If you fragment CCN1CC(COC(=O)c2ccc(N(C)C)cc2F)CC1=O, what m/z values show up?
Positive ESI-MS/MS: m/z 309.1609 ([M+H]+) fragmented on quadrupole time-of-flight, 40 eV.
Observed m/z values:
166.067  999 [C9H9FNO+], 138.072  79 [C8H9FN+], 123.049  39 [C7H6FN+], 126.092  30 [C7H12NO+], 97.046  24 [C6H6F+]
